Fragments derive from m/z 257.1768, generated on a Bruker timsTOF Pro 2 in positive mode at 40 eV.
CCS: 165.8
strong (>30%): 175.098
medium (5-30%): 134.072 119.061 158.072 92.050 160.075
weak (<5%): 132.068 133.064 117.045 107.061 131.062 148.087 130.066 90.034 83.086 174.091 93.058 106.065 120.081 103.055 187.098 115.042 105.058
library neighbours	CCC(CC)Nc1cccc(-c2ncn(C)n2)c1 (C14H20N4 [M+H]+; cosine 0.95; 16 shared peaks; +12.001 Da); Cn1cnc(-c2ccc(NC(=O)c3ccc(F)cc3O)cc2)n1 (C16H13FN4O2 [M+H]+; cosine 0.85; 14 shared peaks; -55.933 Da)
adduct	[M+H]+
candidate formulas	C12H21FN4O (-1.6 ppm), C15H20N4 (+2.8 ppm), C14H25ClN2 (-4.3 ppm), C9H22F2N4O2 (-6.1 ppm), C14H24O4 (+8.1 ppm)
formula	C15H20N4
smiles	CC(Nc1cccc(-c2ncn(C)n2)c1)C1CCC1
